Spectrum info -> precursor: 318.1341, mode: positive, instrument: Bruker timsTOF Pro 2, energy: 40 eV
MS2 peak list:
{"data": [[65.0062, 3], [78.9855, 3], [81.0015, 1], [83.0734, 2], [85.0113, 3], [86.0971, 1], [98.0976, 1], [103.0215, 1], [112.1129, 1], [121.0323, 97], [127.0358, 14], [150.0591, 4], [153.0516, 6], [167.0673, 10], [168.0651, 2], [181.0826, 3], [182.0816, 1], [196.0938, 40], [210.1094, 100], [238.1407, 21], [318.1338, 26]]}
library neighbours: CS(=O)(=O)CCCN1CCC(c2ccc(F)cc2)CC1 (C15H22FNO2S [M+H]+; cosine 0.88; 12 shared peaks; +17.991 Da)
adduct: [M+H]+
neutral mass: 317.1261
candidate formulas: C13H15F4N5 (+1.5 ppm), C15H21F2NO2S (+2.3 ppm), C18H15N5O (-2.6 ppm), C9H22Cl2FN7 (-9.3 ppm); 45 CHNOPSFCl formulas within 10 ppm
formula: C15H21F2NO2S
smiles: CS(=O)(=O)CCCN1CCCC(c2cc(F)ccc2F)C1
